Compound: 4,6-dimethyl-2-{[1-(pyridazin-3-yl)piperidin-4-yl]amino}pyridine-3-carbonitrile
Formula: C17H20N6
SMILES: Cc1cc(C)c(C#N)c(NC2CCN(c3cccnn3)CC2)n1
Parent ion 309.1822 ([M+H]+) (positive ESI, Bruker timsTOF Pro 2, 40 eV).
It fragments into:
[
81.045   7
108.056   100
134.072   20
162.103   17
]
CCS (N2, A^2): 176.8
